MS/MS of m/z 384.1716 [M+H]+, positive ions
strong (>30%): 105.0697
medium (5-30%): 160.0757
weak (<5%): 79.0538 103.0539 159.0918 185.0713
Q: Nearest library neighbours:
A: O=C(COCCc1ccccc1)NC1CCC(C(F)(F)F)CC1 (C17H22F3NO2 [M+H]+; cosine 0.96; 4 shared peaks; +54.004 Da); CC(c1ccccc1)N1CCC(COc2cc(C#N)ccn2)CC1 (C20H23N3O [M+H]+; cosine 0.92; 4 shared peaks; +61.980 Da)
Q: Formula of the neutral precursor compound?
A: C24H21N3O2
Q: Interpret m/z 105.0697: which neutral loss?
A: C16H13N3O2
Q: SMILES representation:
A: c12ccccc1c(NC(=O)c1cccn(Cc3ccccc3C)c1=O)cc(C)n2
Q: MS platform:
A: Orbitrap ID-X
Q: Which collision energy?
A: NCE 60%
